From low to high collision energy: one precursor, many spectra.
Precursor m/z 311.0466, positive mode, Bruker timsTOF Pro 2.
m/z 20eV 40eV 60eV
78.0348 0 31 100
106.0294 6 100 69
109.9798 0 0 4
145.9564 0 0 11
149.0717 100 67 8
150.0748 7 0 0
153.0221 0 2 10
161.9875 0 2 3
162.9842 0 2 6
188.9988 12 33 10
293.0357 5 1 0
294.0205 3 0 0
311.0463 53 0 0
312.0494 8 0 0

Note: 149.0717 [C8H9N2O+] is the top peak at low CE, replaced by 78.0348 [C5H4N+] once the energy is high.
adduct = [M+H]+
formula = C13H12Cl2N4O
smiles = O=C(NCCNc1ncc(Cl)cc1Cl)c1cccnc1
